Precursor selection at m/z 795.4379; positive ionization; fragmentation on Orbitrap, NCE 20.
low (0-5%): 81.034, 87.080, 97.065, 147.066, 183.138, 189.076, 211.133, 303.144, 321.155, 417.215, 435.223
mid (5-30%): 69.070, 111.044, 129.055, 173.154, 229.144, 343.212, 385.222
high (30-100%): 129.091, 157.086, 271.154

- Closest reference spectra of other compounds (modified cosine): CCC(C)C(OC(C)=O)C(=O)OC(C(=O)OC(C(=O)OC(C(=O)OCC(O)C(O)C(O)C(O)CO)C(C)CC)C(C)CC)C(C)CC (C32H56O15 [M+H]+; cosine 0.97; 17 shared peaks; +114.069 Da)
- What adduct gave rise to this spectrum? [M+H]+
- Formula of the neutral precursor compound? C38H66O17
- What's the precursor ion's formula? C38H67O17+
- Functional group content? ester; alcohol
- Inferred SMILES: CCC(C)C(OC(C)=O)C(=O)OC(C(=O)OC(C(=O)OC(C(=O)OC(C(=O)OCC(O)C(O)C(O)C(O)CO)C(C)CC)C(C)CC)C(C)CC)C(C)CC
